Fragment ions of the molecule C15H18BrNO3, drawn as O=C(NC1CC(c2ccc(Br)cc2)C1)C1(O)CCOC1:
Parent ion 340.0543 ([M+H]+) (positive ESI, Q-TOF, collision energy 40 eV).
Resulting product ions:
{115.055(13) (C9H7+),128.062(4) (C10H8+),129.071(55) (C10H9+),130.078(100) (C10H10+),168.966(2) (C7H6Br+),208.996(3) (C10H10Br+)}
